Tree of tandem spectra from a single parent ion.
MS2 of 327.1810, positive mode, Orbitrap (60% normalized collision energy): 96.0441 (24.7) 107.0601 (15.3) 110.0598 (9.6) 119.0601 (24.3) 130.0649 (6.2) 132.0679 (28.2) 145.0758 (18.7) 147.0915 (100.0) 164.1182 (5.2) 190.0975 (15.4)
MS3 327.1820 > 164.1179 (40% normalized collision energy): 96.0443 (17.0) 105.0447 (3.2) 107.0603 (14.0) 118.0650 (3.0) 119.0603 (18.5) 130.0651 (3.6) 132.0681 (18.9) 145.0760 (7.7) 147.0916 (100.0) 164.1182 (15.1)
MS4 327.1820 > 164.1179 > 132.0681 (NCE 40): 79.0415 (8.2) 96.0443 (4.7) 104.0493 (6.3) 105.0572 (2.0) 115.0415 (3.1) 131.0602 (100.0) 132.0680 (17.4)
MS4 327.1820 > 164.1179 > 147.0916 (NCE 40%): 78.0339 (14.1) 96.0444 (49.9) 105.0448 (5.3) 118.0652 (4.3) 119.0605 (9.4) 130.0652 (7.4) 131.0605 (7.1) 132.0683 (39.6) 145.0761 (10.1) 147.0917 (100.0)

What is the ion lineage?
C18H23N4O2+ -(C9H9NO2)-> C9H14N3+ -(CH6N)-> C8H8N2+
C18H23N4O2+ -(C9H9NO2)-> C9H14N3+ -(H3N)-> C9H11N2+
ADDUCT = [M+H]+
FORMULA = C18H22N4O2
SMILES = N(C(=O)Nc1cccc(OCC)c1)C1CCN(c2ccccn2)C1
